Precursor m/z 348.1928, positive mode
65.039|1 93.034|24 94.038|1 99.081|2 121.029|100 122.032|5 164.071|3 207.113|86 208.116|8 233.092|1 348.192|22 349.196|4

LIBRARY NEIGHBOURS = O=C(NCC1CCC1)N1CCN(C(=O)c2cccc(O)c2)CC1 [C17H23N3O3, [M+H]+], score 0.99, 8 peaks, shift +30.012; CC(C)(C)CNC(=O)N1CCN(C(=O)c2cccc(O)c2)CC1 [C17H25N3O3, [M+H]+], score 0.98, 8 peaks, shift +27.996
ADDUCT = [M+H]+
CANDIDATE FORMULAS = C10H27ClFN7O3 (+2.1 ppm), C16H30FN3S2 (-2.9 ppm), C18H25N3O4 (+2.9 ppm), C18H26ClN5 (-6.2 ppm), C23H25NO2 (-8.7 ppm); 35 CHNOPSFCl formulas within 10 ppm
FORMULA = C18H25N3O4
SMILES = CC(NC(=O)N1CCN(C(=O)c2cccc(O)c2)CC1)C1CCCO1
INSTRUMENT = Bruker timsTOF Pro 2
COLLISION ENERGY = stepped 20/40/60 eV
CCS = 182.4
